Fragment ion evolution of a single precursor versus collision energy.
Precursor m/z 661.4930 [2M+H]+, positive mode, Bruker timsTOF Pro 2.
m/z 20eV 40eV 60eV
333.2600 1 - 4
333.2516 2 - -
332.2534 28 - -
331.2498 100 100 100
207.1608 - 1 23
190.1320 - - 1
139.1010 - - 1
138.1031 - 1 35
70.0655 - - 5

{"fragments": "331.2498 C19H31N4O+; 207.1608 C11H19N4+; 138.1031 C7H12N3+", "formula": "C19H30N4O", "smiles": "O=C(CCC1CCCC1)N1CCCC1c1nnc2n1CCCCC2"}
